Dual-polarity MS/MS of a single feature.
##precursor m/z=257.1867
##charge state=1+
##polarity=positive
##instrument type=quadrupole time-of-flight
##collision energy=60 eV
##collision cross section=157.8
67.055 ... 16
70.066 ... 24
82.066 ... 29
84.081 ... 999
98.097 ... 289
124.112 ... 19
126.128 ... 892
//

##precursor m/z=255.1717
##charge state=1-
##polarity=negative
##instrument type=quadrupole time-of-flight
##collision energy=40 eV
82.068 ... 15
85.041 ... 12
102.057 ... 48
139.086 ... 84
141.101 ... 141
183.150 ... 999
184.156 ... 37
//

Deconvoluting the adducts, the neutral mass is 256.1794 from 257.1867 as [M+H]+, 256.1790 from 255.1717 as [M-H]-.
Q: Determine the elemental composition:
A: C13H24N2O3
Q: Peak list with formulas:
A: from the [M+H]+ precursor, 126.128 C8H16N+; 98.097 C6H12N+; 84.081 C5H10N+
Q: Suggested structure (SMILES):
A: CCCN1CCCCC1C(=O)N(C)CCC(=O)O
